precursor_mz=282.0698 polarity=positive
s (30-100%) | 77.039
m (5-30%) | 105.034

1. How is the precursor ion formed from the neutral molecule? [M+H]+
2. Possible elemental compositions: C15H11N3OS (+0.9 ppm), C7H12F5N3OS (+1.4 ppm), C15H8FN3O2 (+8.8 ppm), C8H16N3O4PS (+9.3 ppm); 40 CHNOPSFCl formulas within 10 ppm
3. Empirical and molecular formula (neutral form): C15H11N3OS
4. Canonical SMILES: O=C(Nc1nc(-c2ccccc2)ns1)c1ccccc1
5. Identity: N-(3-phenyl-1,2,4-thiadiazol-5-yl)benzamide
6. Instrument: Bruker timsTOF Pro 2
7. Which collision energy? 60 eV
8. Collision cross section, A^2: 161.8
